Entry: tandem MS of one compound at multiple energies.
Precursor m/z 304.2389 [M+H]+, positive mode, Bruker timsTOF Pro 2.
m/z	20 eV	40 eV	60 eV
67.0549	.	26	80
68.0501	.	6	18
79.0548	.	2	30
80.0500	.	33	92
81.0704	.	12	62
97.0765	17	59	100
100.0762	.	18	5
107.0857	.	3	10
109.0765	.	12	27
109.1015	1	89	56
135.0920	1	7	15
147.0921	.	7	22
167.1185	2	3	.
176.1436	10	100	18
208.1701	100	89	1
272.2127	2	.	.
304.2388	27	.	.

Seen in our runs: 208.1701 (C13H22NO+) tops the low-energy scan, 97.0765 (C5H9N2+) tops the high-energy scan.
1. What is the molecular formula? C18H29N3O
2. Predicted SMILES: COC1CC(c2nc(C)c(C)[nH]2)N(CCC2=CCCCC2)C1
